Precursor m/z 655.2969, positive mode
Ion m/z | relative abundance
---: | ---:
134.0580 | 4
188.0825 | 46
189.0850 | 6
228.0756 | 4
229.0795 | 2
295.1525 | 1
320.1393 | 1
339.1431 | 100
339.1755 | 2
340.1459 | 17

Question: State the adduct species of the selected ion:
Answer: [2M+Na]+
Question: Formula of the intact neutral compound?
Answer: C16H20N4O3
Question: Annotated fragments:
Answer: 339.1431 C16H20N4NaO3+; 188.0825 C10H10N3O+; 134.0580 C6H9NNaO+
Question: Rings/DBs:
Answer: 9
Question: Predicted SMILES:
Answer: Cc1cc(C)n2nc(C)c(C(=O)N3CCC(C)(C(=O)O)C3)c2n1
Question: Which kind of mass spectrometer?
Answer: Bruker timsTOF Pro 2
Question: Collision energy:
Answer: 60 eV
Question: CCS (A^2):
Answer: 248.0
